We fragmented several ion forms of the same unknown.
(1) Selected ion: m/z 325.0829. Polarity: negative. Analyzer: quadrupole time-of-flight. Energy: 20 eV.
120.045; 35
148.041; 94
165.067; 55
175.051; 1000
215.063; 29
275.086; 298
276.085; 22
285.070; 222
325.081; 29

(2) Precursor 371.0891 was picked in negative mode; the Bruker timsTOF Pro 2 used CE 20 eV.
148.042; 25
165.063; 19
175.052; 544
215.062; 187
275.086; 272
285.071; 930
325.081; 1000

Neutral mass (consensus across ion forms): 326.0902 from 325.0829 as [M-H]-, 326.0909 from 371.0891 as [M+HCOO]-
Which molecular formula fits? C15H16F2N2O2S. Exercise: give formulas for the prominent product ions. from the [M-H]- precursor, 285.070 C15H13N2O2S-; 275.086 C14H15N2O2S-; 175.051 C9H7N2O2-; 165.067 C8H9N2O2-; 148.041 C8H6NO2-. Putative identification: 2-{[2-(difluoromethoxy)phenyl]amino}-N-[2-(thiophen-2-yl)ethyl]acetamide. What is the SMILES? O=C(CNc1ccccc1OC(F)F)NCCc1cccs1.
